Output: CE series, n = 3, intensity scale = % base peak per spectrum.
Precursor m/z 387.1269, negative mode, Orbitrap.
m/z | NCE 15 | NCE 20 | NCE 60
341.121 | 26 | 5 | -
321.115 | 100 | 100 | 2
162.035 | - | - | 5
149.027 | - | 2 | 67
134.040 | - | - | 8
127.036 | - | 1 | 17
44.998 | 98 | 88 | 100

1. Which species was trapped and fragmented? [M+HCOO]-
2. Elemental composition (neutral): C18H16F2N4O
3. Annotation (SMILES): C(NC(=O)Cc1ccc(F)cc1F)c1ccnc(-c2cnn(C)c2)c1
